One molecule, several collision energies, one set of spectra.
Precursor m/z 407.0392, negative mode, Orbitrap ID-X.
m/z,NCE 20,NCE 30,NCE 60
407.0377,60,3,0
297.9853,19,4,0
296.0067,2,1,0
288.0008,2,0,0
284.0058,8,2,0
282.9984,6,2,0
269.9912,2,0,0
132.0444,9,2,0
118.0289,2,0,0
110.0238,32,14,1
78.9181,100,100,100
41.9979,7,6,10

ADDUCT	[M-H]-
FORMULA	C21H17BrN2O2
SMILES	o1cccc1C(=O)NCC(c1ccc(Br)cc1)c1c[nH]c2ccccc12
